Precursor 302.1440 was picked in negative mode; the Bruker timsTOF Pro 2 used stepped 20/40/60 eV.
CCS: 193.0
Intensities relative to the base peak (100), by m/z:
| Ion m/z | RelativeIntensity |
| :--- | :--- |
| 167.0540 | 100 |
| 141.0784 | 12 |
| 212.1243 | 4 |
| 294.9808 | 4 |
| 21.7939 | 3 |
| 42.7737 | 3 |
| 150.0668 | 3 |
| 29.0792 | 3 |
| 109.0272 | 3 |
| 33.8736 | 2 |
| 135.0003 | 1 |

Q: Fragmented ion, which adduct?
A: [M-H]-
Q: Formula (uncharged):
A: C12H19F2N5O2
Q: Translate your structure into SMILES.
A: COCc1nnc(CNC(=O)N2CCC(F)(F)CC2C)[nH]1
Q: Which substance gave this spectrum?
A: 4,4-difluoro-N-{[5-(methoxymethyl)-4H-1,2,4-triazol-3-yl]methyl}-2-methylpiperidine-1-carboxamide
